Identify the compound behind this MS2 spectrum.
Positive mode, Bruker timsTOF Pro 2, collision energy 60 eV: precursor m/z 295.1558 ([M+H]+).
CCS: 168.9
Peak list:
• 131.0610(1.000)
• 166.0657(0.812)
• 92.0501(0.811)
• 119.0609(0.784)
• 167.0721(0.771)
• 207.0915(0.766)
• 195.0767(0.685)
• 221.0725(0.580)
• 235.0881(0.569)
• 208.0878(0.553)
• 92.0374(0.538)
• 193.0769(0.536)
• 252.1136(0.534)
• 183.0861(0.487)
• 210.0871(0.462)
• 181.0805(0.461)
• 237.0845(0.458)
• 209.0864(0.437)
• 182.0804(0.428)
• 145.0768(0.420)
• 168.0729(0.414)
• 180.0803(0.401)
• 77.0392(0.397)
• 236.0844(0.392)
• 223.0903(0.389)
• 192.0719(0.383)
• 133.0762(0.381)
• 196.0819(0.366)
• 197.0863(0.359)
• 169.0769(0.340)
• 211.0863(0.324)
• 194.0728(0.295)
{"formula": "C17H18N4O", "smiles": "CN1CCN(C(=O)c2cncnc2C2CC2)c2ccccc21"}
